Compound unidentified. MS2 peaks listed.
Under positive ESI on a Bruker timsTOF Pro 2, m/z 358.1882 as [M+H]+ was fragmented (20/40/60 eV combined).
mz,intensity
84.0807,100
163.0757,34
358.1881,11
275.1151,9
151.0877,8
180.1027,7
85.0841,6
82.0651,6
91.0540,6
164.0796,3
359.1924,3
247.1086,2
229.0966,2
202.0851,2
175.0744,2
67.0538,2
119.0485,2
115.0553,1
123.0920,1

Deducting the [M+H]+ adduct from the precursor gives 358.1882 - 1.0073 = 357.1809 Da.
Accurate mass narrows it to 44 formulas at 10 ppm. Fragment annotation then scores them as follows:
C15H24FN5O4 -0.9 ppm, 93%
C16H28N3O4P -2.3 ppm, 93%
C18H23N5O3 +2.3 ppm, 95%
C13H24ClN9O +4.7 ppm, 95%
C12H24N9O2P +5.2 ppm, 91%
Result: C18H23N5O3 (+2.3 ppm, RDBE 10). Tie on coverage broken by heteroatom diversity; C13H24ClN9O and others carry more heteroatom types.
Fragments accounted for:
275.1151 C13H15N4O3+, loss of C5H9N
180.1027 C10H14NO2+, loss of C8H10N4O
163.0757 C10H11O2+, loss of C8H13N5O
91.0540 C7H7+, loss of C11H17N5O3; benzyl/tropylium
84.0807 C5H10N+, loss of C13H14N4O3; tetrahydropyridinium (piperidine type)
82.0651 C5H8N+, loss of C13H16N4O3
These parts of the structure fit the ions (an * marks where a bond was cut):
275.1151 *n1cc(C(=O)NCCc2ccc3c(c2)OCCO3)nn1
180.1027 *NCCc1ccc2c(c1)OCCO2
163.0757 *CCc1ccc2c(c1)OCCO2
84.0807 *C1CCNCC1
Matched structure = N-[2-(2,3-dihydro-1,4-benzodioxin-6-yl)ethyl]-1-(piperidin-4-yl)-1H-1,2,3-triazole-4-carboxamide, C18H23N5O3, O=C(NCCc1ccc2c(c1)OCCO2)c1cn(C2CCNCC2)nn1
